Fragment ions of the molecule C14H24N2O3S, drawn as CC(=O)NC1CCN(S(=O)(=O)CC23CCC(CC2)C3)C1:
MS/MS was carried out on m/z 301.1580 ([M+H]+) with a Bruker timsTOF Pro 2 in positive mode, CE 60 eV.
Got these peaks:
65.0387 [0.19]
67.0542 [1.00]
69.0700 [0.04]
70.0652 [0.06]
77.0384 [0.11]
79.0542 [0.41]
81.0700 [0.55]
85.0756 [0.04]
91.0543 [0.08]
94.0779 [0.05]
107.0857 [0.03]
109.1016 [0.23]
Collision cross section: 170.0
